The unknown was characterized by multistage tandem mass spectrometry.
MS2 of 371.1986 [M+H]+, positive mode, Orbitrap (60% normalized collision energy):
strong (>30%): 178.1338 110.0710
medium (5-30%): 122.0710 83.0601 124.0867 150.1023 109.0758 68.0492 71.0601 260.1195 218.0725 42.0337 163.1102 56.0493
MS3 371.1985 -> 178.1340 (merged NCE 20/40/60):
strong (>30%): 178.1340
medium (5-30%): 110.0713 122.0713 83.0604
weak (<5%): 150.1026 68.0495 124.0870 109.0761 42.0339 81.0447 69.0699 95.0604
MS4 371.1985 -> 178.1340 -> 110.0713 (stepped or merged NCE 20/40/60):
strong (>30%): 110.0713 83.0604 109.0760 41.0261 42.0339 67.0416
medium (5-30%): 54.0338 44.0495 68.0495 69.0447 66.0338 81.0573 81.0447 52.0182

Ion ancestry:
C19H24FN6O+ -(C9H8FN3O)-> C10H16N3+ -(C5H8)-> C5H8N3+
Which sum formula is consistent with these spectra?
C19H23FN6O
Assigned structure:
COc1ccc2c(NC3CCCN(c4cc(C)nn4C)C3)ncnc2c1F
